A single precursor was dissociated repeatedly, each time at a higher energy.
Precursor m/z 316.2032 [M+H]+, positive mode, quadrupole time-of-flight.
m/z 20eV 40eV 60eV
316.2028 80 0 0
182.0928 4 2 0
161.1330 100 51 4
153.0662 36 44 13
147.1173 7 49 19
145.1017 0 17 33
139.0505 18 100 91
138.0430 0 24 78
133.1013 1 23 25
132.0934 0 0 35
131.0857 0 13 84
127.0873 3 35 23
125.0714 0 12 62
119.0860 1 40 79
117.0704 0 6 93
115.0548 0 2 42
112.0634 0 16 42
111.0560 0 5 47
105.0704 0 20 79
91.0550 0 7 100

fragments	153.0662 C7H9N2O2+; 147.1173 C11H15+; 145.1017 C11H13+; 139.0505 C6H7N2O2+; 138.0430 C6H6N2O2+; 133.1013 C10H13+; 132.0934 C10H12+; 131.0857 C10H11+
formula	C18H25N3O2
smiles	COc1c(C(=O)NCCc2c(C)cc(C)cc2C)c(C)nn1C
